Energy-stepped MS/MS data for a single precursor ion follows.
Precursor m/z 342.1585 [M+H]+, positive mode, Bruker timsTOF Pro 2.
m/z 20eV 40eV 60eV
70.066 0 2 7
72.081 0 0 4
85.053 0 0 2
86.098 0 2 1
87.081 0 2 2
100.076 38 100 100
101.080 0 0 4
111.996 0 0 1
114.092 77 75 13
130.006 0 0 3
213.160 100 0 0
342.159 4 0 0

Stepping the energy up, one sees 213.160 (C11H21N2O2+) lose its lead to 100.076 (C5H10NO+).
{"fragments": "213.160 C11H21N2O2+, 114.092 C6H12NO+, 100.076 C5H10NO+", "formula": "C16H24ClN3O3", "smiles": "N(C(=O)C1COCCN1C)C(C)(CC)COc1ncccc1Cl"}
